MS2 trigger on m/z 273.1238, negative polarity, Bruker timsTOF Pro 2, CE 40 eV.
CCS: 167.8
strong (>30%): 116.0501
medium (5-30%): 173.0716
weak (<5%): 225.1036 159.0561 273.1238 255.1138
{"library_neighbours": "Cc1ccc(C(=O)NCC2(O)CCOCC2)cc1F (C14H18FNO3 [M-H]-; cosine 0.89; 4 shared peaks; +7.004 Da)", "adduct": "[M-H]-", "formula": "C15H18N2O3", "fragments": "225.1036 C14H13N2O-; 173.0716 C10H9N2O-; 116.0501 C8H6N-", "smiles": "O=C(NCC1(O)CCOCC1)c1cc2ccccc2[nH]1"}
